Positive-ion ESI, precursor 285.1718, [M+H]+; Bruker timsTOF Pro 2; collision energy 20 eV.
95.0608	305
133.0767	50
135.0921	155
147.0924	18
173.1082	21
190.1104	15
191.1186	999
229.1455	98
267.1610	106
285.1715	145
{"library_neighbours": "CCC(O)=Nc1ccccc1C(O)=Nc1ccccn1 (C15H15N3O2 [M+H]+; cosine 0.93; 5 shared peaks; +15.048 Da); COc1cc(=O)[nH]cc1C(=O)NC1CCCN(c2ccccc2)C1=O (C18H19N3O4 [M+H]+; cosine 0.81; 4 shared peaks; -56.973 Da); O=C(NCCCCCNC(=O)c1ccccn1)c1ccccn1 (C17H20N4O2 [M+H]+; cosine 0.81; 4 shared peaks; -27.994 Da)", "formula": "C16H20N4O", "precursor_ion": "C16H21N4O+", "fragments": "267.1610 C16H19N4+; 229.1455 C13H17N4+; 191.1186 C11H15N2O+; 135.0921 C8H11N2+; 95.0608 C5H7N2+", "smiles": "Cc1c[nH]nc1CN1CC(C)C(=O)N(C)c2ccccc21"}
